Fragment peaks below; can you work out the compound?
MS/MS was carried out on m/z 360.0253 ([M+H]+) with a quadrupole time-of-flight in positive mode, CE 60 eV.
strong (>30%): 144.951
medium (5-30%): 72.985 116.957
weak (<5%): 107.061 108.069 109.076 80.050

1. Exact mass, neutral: 359.0165
2. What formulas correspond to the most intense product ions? 144.951 C5H2ClOS+; 116.957 C4H2ClS+
3. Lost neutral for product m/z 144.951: C8H13N3O2S
4. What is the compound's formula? C13H14ClN3O3S2
5. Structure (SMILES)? Cn1cc(C2CS(=O)(=O)CCN2C(=O)c2ccc(Cl)s2)cn1
6. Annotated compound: 4-(5-chlorothiophene-2-carbonyl)-3-(1-methyl-1H-pyrazol-4-yl)-1lambda6-thiomorpholine-1,1-dione
